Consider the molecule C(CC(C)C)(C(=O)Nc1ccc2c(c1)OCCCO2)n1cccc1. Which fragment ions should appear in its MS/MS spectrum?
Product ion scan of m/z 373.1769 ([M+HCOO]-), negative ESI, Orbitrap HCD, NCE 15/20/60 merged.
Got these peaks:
strong (>30%): 327.171
medium (5-30%): 44.998 66.035 134.025
weak (<5%): 108.045 120.045 134.061 147.033 190.051 216.103
